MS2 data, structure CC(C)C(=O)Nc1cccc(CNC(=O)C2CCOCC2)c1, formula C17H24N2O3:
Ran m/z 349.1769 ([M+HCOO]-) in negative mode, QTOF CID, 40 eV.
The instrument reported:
- STRONG, > 30 %: 303.171 [C17H23N2O3-]
- MEDIUM, 5–30 %: 273.161 [C16H21N2O2-], 217.098 [C12H13N2O2-], 233.129 [C13H17N2O2-], 203.119 [C12H15N2O-], 285.161 [C17H21N2O2-]
- WEAK, ≤ 5 %: 147.056 [C8H7N2O-], 191.118 [C11H15N2O-]
CCS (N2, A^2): 188.9
